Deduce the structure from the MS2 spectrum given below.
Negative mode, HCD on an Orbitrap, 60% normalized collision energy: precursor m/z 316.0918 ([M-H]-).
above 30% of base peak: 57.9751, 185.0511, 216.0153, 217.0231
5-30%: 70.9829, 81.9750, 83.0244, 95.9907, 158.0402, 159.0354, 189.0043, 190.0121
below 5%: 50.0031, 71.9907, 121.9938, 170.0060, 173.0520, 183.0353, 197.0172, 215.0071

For [M-H]- the neutral molecule weighs 316.0918 + 1.0073 = 317.0991.
Even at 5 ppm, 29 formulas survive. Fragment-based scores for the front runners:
C9H24N3O3PS2 -1.9 ppm, 80%
C16H16FN3OS -2.3 ppm, 100%
C10H24ClN3O2S2 -2.4 ppm, 88%
C9H13F2N9S +2.5 ppm, 98%
C11H19N5O2S2 +3.3 ppm, 98%
Result: C16H16FN3OS explains the most MS/MS signal at -2.3 ppm, RDBE 10.
Major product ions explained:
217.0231 C11H6FN2S-, loss of C5H9NO
216.0153 C11H5FN2S-, loss of C5H10NO
Assign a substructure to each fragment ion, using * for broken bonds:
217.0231 *c1csc2nc(-c3ccc(F)cc3)cn12
216.0153 *c1csc2nc(-c3ccc(F)cc3)cn12
It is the C16H16FN3OS compound drawn as CC(C)(C)NC(=O)c1csc2nc(-c3ccc(F)cc3)cn12.
